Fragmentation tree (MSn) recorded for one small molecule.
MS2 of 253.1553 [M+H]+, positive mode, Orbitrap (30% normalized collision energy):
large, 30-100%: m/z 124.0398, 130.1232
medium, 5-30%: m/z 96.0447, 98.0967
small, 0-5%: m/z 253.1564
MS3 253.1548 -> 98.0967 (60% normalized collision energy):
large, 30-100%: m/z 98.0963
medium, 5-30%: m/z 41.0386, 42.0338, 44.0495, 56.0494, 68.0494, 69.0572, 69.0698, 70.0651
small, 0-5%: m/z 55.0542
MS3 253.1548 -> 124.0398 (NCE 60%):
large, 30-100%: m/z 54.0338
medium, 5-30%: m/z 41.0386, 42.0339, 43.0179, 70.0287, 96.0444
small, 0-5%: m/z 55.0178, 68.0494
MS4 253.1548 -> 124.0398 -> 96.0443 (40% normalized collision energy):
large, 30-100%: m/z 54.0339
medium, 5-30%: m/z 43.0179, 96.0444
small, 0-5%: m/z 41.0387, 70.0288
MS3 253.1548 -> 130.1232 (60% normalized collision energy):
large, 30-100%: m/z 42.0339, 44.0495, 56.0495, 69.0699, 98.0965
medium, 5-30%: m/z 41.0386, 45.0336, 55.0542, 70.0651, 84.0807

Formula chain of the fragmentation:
C13H21N2O3+ -(C7H9NO3)-> C6H12N+
C13H21N2O3+ -(C7H15NO)-> C6H6NO2+ -(CO)-> C5H6NO+
C13H21N2O3+ -(C6H5NO2)-> C7H16NO+
1. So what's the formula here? C13H20N2O3
2. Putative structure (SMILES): COCC1CCN(C(=O)CCc2ccon2)CC1
